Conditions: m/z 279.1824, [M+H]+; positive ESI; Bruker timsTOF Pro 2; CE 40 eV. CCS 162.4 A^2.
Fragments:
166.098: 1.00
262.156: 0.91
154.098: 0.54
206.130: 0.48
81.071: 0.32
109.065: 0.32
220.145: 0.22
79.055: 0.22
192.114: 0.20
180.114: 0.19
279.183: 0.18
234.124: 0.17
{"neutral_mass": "278.1743", "formula": "C14H22N4O2", "rdbe": "6", "smiles": "COc1nc(C)nc(N2CCCC(CC(N)=O)C2)c1C", "name": "2-[1-(6-methoxy-2,5-dimethylpyrimidin-4-yl)piperidin-3-yl]acetamide"}
